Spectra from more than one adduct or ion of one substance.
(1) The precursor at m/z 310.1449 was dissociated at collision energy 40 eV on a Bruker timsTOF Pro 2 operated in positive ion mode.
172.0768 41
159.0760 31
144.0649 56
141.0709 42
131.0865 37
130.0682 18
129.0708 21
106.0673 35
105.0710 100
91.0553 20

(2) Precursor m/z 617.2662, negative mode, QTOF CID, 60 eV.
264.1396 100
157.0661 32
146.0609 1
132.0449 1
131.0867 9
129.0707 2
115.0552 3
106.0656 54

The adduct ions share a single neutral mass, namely 309.1376 from 310.1449 as [M+H]+; 309.1367 from 617.2662 as [2M-H]-.
1. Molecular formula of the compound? C19H19NO3
2. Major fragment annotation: from the [2M-H]- precursor, 264.1396 C18H18NO-, 157.0661 C11H9O-, 131.0867 C10H11-, 106.0656 C7H8N-
3. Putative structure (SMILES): Cc1ccccc1C1CC1C(=O)Nc1cccc(CC(=O)O)c1
